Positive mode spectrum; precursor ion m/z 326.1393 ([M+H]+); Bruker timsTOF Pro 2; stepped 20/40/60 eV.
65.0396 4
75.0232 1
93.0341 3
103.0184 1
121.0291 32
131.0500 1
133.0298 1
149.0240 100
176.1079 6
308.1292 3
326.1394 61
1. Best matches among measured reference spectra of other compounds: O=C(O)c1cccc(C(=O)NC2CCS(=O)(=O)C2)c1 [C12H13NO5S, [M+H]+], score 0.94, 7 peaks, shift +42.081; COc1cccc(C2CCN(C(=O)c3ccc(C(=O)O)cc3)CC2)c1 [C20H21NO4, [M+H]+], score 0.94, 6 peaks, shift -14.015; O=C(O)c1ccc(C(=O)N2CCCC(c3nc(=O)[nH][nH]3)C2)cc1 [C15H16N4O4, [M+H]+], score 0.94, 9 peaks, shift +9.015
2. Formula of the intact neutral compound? C19H19NO4
3. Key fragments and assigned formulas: 308.1292 C19H18NO3+, 176.1079 C11H14NO+, 149.0240 C8H5O3+, 121.0291 C7H5O2+, 93.0341 C6H5O+, 65.0396 C5H5+
4. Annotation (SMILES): COc1cccc2c1CCN(C(=O)c1cccc(C(=O)O)c1)CC2
5. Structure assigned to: 3-(6-methoxy-2,3,4,5-tetrahydro-1H-3-benzazepine-3-carbonyl)benzoic acid
